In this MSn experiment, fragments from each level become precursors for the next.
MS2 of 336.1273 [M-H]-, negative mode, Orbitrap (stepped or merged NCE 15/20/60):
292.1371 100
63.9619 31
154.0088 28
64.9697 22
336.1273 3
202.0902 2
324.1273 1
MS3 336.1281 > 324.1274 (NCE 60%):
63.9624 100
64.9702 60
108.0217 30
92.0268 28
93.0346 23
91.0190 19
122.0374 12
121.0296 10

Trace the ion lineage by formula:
C17H22NO4S- -(C)-> C16H22NO4S-
FORMULA: C17H23NO4S
SMILES: O=C(O)Cc1cccc(S(=O)(=O)N2CCC(C3CCCC3)C2)c1
